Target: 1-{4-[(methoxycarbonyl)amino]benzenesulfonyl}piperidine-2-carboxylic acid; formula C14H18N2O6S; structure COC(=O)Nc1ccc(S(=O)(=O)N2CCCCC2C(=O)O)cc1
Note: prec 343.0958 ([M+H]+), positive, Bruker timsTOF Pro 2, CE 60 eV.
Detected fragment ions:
+++ [30-100%]: 135.032. ++ [5-30%]: 79.042 / 84.081 / 90.034 / 91.042 / 94.066 / 107.037. + [0-5%]: 77.036 / 90.037 / 122.060 / 150.052 / 150.056.
CCS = 175.3
